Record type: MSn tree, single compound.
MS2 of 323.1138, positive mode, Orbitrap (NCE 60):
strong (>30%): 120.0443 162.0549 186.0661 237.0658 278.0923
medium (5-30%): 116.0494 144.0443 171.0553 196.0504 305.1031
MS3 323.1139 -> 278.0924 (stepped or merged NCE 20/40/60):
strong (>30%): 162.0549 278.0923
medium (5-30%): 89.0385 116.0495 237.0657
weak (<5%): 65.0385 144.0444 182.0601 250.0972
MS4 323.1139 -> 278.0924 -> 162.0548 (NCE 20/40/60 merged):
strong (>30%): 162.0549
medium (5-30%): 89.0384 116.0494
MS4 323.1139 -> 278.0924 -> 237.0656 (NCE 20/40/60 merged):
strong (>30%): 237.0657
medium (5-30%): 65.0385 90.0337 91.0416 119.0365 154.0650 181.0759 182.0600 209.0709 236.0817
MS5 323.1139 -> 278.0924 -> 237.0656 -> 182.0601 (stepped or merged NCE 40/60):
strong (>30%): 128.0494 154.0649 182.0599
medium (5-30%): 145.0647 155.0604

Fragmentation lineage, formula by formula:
C17H15N4O3+ -(CH3NO)-> C16H12N3O2+ -(C2H3N)-> C14H9N2O2+ -(C2HNO)-> C12H8NO+
{"adduct": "[M+H]+", "formula": "C17H14N4O3", "name": "4-anilinopyrimidine 8c", "smiles": "O=C(O)c1ccccc1Nc1ccnc(Nc2cccc(O)c2)n1"}
